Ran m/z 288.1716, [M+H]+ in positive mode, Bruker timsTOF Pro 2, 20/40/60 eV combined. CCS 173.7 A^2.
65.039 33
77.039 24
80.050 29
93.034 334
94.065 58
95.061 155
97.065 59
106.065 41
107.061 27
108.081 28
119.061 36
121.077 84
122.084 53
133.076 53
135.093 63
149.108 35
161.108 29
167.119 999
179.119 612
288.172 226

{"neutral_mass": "287.1634", "formula": "C16H21N3O2", "fragments": "179.119 C10H15N2O+, 167.119 C9H15N2O+, 121.077 C7H9N2+, 95.061 C5H7N2+, 93.034 C6H5O+", "smiles": "Cn1nccc1C1OCCCC1CNC(=O)C#CC1CC1"}
